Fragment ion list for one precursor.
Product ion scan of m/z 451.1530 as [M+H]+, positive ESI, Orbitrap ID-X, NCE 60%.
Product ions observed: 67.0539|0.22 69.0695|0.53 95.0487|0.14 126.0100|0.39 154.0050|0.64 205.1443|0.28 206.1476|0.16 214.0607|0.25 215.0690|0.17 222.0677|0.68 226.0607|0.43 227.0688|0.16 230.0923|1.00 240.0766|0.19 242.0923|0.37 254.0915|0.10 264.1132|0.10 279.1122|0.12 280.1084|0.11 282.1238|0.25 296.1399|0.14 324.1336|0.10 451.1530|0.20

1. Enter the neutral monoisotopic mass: 450.1459
2. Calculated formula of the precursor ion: C24H24ClN4O3+
3. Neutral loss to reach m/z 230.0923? C12H12ClNO
4. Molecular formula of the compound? C24H23ClN4O3
5. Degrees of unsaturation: 15
6. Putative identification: N-(3-CHLOROPHENYL)-1-(3-CYANO-6,7-DIMETHOXYQUINOLIN-4-YL)PIPERIDINE-4-CARBOXAMIDE
7. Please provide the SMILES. COc1cc2ncc(C#N)c(N3CCC(C(=O)Nc4cccc(Cl)c4)CC3)c2cc1OC
